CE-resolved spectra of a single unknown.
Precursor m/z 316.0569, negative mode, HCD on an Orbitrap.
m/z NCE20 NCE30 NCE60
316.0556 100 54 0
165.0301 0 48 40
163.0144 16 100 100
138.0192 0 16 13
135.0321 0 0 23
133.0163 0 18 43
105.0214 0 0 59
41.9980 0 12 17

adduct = [M-H]-
fragments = 165.0301 C7H5N2O3-, 163.0144 C7H3N2O3-, 138.0192 C6H4NO3-, 135.0321 C7H5NO2-, 133.0163 C7H3NO2-, 105.0214 C6H3NO-, 41.9980 CNO-
formula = C14H11N3O6
smiles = O=C(NN=Cc1ccc(O)c([N+](=O)[O-])c1)c1cc(O)cc(O)c1
name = Neuraminidase-IN-1
